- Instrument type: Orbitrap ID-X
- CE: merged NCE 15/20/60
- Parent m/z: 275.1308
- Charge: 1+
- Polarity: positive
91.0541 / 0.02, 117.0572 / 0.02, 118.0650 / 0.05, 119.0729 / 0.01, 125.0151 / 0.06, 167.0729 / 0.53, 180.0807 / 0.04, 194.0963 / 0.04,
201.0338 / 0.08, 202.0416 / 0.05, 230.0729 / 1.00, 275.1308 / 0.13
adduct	[M+H]+
formula	C16H19ClN2
precursor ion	C16H20ClN2+
fragments	230.0729 C14H13ClN+; 202.0416 C12H9ClN+; 201.0338 C12H8ClN+; 194.0963 C14H12N+; 180.0807 C13H10N+; 167.0729 C12H9N+; 125.0151 C7H6Cl+; 118.0650 C8H8N+
smiles	CN(C)CCC(c1ccc(Cl)cc1)c1ccccn1
name	Dexchlorpheniramine
